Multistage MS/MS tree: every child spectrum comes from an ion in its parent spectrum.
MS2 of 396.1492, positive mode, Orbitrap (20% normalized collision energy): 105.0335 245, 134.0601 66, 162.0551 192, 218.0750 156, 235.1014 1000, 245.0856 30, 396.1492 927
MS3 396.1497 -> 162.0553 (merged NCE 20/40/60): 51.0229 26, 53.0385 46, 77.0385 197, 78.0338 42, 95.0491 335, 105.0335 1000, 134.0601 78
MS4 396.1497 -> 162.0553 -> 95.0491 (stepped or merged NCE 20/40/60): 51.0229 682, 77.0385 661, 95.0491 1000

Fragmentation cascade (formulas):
C20H22N5O2S+ -(C11H14N4S)-> C9H8NO2+ -(C3HNO)-> C6H7O+
adduct	[M+H]+
formula	C20H21N5O2S
smiles	N(CC(=O)NC1CCN(c2nc3cccnc3s2)CC1)C(=O)c1ccccc1
